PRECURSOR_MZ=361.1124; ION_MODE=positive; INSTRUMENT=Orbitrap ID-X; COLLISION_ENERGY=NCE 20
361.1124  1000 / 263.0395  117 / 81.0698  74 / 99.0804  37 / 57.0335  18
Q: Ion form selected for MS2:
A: [M+H]+
Q: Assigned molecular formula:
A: C17H17FN4O2S
Q: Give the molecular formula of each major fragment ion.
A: 263.0395 C11H8FN4OS+; 99.0804 C6H11O+; 81.0698 C6H9+
Q: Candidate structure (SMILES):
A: O=c1c2nnc(SCC3CCCOC3)n2ccn1-c1ccc(F)cc1
